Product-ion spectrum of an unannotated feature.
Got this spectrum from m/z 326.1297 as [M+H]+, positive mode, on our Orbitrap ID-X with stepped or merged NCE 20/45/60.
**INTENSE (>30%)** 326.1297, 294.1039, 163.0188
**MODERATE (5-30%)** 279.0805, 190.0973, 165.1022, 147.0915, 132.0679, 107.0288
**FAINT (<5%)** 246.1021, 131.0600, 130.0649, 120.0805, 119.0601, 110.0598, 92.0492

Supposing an [M+H]+ ion, M works out to 326.1297 - 1.0073 = 325.1224 Da.
Of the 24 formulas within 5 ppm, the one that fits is C18H16FN3O2 (-0.7 ppm, RDBE 12).
So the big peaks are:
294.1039 C17H13FN3O+, loss of CH4O
190.0973 C10H12N3O+, loss of C8H5FO
163.0188 C9H4FO2+, loss of C9H13N3
147.0915 C9H11N2+, loss of C9H6FNO2
132.0679 C8H8N2+, loss of C10H9FNO2
119.0601 C7H7N2+, loss of C11H10FNO2
107.0288 C7H4F+, loss of C11H13N3O2
Compound: CCc1cc(C2CC2)nc(NC(=O)c2cc3cc(F)ccc3o2)n1; Formula: C18H16FN3O2
